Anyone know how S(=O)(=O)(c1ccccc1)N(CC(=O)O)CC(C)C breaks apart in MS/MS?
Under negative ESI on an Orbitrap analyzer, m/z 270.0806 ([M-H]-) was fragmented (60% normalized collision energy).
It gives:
mz,intensity,formula
63.9619,100,O2S-
64.9698,10,HO2S-
93.0341,14,C6H5O-
141.0010,53,C6H5O2S-
